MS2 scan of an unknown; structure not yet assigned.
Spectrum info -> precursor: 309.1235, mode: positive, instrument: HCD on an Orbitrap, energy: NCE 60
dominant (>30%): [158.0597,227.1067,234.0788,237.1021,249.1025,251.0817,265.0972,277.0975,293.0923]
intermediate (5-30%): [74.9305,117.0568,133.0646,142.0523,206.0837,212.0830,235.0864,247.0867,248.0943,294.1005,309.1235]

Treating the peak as [M+H]+ leaves a neutral of 309.1235 - 1.0073 = 308.1162 Da.
With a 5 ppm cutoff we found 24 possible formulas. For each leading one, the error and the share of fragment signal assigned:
C9H18FN6O3P +0.1 ppm, 92%
C18H16N2O3 +0.4 ppm, 97%
C8H14F2N8O3 +1.7 ppm, 97%
C13H17ClN6O +3.2 ppm, 88%
Tied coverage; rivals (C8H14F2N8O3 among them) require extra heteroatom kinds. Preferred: C18H16N2O3, +0.4 ppm, RDBE 12.
Annotated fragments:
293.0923 C17H13N2O3+, loss of CH4
277.0975 C17H13N2O2+, loss of methanol (CH4O)
265.0972 C16H13N2O2+, loss of C2H4O
249.1025 C16H13N2O+, loss of C2H4O2
234.0788 C15H10N2O+, loss of C3H7O2
Product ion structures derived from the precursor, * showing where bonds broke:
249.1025 *c1ccc(-c2cncnc2-c2ccc(*)cc2O)cc1
Structure: n1cnc(-c2ccc(OC)cc2O)c(-c2ccc(OC)cc2)c1 (C18H16N2O3).
